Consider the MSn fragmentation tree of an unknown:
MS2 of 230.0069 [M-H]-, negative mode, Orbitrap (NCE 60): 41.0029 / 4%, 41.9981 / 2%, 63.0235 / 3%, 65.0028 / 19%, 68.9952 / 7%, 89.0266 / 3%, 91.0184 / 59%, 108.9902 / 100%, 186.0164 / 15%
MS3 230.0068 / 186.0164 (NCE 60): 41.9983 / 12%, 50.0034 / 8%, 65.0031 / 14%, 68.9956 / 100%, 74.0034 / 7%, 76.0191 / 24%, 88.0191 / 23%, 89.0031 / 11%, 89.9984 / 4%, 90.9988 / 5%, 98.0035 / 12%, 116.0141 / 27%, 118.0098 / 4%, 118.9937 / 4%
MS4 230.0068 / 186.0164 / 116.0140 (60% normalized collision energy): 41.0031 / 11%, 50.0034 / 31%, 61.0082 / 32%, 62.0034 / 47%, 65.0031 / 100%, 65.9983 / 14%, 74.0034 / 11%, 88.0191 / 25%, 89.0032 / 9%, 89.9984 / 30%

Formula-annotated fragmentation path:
C9H3F3NO3-, minus CO2 gives C8H3F3NO-, minus CHF3 gives C7H2NO-
Which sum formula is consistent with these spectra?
C9H4F3NO3
What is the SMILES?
O=C(O)c1ccc2nc(C(F)(F)F)oc2c1
